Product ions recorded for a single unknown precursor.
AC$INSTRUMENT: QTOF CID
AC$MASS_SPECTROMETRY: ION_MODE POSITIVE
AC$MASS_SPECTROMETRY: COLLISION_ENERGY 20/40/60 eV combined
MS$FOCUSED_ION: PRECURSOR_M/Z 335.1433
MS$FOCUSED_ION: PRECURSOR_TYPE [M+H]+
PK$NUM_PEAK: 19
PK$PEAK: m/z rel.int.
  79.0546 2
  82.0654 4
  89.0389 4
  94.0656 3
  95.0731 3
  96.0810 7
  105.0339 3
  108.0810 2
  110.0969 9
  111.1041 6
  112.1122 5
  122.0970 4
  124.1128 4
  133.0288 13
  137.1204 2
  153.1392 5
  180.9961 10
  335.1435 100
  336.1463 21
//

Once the [M+H]+ adduct is accounted for, M = 335.1433 - 1.0073 = 334.1360 Da.
Of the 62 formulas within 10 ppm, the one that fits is C17H22N2O3S (+2.7 ppm, RDBE 8).
Assigned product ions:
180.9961 C8H5O3S+, loss of C9H18N2
153.1392 C9H17N2+, loss of C8H6O3S
112.1122 C7H14N+, loss of C10H9NO3S
111.1041 C7H13N+, loss of C10H10NO3S
110.0969 C7H12N+, loss of C10H11NO3S
96.0810 C6H10N+, loss of C11H13NO3S
89.0389 C7H5+, loss of C10H18N2O3S
Matched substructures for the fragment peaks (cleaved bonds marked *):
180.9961 *S(=O)(=O)c1cc2ccccc2o1
153.1392 *N1CCC2(CCCN(C)C2)C1
96.0810 *C1(*)CCCN(C)C1
Note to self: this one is CN1CCCC2(CCN(S(=O)(=O)c3cc4ccccc4o3)C2)C1, C17H22N2O3S.
